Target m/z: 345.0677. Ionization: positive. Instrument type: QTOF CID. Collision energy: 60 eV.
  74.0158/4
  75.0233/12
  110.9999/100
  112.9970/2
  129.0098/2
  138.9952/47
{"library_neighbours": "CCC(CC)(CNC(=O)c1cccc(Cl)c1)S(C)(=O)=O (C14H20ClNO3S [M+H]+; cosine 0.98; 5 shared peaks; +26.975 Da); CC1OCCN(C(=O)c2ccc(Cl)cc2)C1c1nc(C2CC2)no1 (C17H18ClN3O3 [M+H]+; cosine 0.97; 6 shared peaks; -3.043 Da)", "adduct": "[M+H]+", "formula": "C14H17ClN2O4S", "fragments": "138.9952 C7H4ClO+, 110.9999 C6H4Cl+, 75.0233 C6H3+", "rdbe": "7", "smiles": "O=C(c1ccc(Cl)cc1)N1CCN(S(=O)(=O)C2COC2)CC1"}
